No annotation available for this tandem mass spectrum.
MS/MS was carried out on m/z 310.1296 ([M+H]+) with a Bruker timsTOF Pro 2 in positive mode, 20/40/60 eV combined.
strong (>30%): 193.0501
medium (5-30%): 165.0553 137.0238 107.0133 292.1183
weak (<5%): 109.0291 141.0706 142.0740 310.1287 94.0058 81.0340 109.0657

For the [M+H]+ case the neutral comes to 310.1296 - 1.0073 = 309.1223 Da.
Mass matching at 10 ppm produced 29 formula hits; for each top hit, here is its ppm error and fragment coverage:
C15H19NO6 +3.5 ppm, 98%
C13H21F2NO3S +4.2 ppm, 91%
C13H16FN5O3 -4.5 ppm, 29%
C14H20N3O3P -6.2 ppm, 29%
C9H20N5O5P +6.9 ppm, 80%
Selected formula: C15H19NO6 (error +3.5 ppm, RDBE 7).
Fragment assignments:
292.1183 C15H18NO5+, loss of water (H2O)
193.0501 C10H9O4+, loss of C5H11NO2
165.0553 C9H9O3+, loss of C6H11NO3
137.0238 C7H5O3+, loss of C8H15NO3
109.0291 C6H5O2+, loss of C9H15NO4
107.0133 C6H3O2+, loss of C9H17NO4
The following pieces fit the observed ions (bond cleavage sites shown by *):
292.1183 *C(=O)C(C)(C)CNC(=O)c1cc(OC)c2c(c1)OCCO2
193.0501 *C(=O)c1cc(OC)c2c(c1)OCCO2
165.0553 *c1cc(OC)c2c(c1)OCCO2
It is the C15H19NO6 compound drawn as COc1cc(C(=O)NCC(C)(C)C(=O)O)cc2c1OCCO2.
